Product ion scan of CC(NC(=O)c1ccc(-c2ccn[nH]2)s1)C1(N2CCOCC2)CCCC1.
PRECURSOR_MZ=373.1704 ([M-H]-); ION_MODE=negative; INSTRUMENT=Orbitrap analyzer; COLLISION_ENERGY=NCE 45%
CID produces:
strong (>30%): 148.009 [C7H4N2S-] 149.017 [C7H5N2S-] 176.041 373.170 [C19H25N4O2S-]
medium (5-30%): 41.998 [CNO-] 175.033 176.004 [C8H4N2OS-]
weak (<5%): 272.086 [C14H14N3OS-]
